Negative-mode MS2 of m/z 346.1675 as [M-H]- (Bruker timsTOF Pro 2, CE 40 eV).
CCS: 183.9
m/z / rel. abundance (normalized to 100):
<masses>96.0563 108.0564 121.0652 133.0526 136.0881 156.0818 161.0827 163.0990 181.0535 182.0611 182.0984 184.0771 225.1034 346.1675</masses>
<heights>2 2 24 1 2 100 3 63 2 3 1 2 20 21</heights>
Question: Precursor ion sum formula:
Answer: C20H20N5O-
Question: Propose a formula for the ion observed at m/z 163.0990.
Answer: C8H11N4-
Question: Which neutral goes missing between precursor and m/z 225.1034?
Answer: C6H7N3
Question: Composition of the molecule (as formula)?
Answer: C20H21N5O
Question: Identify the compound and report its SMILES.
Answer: O=C(c1c[nH]cc1Cc1ccccc1)N1CCn2c(nnc2C2CC2)C1
